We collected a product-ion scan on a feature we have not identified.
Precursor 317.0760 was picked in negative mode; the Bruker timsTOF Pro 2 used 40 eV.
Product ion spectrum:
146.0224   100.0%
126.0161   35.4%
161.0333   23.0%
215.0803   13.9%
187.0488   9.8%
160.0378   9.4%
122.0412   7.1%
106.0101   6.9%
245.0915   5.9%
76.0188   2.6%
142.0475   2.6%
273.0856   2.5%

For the [M-H]- case the neutral comes to 317.0760 + 1.0073 = 318.0833 Da.
Of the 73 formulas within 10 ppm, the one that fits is C13H13F3N2O4 (+1.7 ppm, RDBE 7).
Key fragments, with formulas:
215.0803 C10H10F3N2-, loss of C3H2O4
187.0488 C8H6F3N2-, loss of C5H6O4
161.0333 C6H4F3N2-, loss of C7H8O4
146.0224 C6H3F3N-, loss of C7H9NO4
126.0161 C6H2F2N-, loss of C7H10FNO4
Annotated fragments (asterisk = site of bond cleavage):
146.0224 *c1ccc(C(F)(F)F)cn1
The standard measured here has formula C13H13F3N2O4 and structure O=C(NC1(C(=O)O)CCOCC1)c1ccc(C(F)(F)F)cn1.
